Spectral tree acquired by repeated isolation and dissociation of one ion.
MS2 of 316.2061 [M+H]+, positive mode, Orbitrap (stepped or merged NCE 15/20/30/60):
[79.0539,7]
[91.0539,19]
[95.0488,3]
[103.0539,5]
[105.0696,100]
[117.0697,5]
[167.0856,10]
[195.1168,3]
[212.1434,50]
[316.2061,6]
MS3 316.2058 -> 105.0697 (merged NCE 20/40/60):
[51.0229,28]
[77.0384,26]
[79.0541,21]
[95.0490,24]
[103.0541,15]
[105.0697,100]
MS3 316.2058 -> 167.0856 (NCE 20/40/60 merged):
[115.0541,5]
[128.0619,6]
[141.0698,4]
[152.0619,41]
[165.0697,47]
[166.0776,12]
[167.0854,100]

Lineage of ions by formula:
C23H26N+ -(C15H17N)-> C8H9+
C23H26N+ -(C10H15N)-> C13H11+
formula: C23H25N
class: Benzenoids > Benzene and substituted derivatives > Diphenylmethanes
smiles: c1ccc(C(C)NCCC(c2ccccc2)c2ccccc2)cc1
name: fendiline
